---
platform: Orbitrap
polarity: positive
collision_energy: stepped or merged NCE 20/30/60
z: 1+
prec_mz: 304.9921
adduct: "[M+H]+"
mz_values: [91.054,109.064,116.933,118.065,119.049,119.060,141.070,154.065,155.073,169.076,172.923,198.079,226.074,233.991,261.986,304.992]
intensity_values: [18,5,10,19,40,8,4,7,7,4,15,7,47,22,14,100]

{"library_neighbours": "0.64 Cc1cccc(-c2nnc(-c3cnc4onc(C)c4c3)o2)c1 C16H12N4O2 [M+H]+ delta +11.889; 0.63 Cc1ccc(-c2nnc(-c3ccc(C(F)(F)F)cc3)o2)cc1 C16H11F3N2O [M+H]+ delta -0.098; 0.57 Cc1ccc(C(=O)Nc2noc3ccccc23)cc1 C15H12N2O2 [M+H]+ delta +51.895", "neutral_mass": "303.9847", "formula": "C13H9BrN2O2", "precursor_ion": "C13H10BrN2O2+", "fragments": "226.074 C13H10N2O2+; 116.933 C3H2Br+; 91.054 C7H7+", "neutral_losses": "Br (a bromine radical) to 226.074", "rdbe": "10", "groups": "benzene ring, furan, aryl bromide", "name": "2-(5-Bromo-furan-2-yl)-5-p-tolyl-[1,3,4]oxadiazole", "smiles": "c1cc(C)ccc1-c1nnc(-c2ccc(Br)o2)o1"}
